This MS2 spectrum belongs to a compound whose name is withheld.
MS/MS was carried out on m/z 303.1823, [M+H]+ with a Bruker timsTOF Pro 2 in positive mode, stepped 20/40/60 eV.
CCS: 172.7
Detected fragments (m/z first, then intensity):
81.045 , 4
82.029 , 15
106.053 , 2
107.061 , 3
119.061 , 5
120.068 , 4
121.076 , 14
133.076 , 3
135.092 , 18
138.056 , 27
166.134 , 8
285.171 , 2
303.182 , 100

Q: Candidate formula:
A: C16H22N4O2
Q: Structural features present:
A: amide; imidazole
Q: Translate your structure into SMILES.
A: CCc1onc(C)c1C(=O)N(C)CC1CCn2ccnc2C1
